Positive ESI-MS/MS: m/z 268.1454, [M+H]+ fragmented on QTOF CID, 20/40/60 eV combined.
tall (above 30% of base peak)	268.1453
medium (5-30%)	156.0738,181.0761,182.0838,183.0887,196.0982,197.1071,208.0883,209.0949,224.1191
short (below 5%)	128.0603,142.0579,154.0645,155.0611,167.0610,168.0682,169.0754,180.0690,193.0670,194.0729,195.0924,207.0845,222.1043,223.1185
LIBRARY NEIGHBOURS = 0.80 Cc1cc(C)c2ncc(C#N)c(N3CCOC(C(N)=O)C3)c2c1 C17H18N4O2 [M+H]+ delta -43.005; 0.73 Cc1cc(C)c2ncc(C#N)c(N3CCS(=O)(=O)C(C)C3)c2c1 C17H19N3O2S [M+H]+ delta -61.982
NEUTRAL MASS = 267.1372
FORMULA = C16H17N3O
NAME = 6,8-dimethyl-4-(morpholin-4-yl)quinoline-3-carbonitrile
SMILES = Cc1cc(C)c2ncc(C#N)c(N3CCOCC3)c2c1
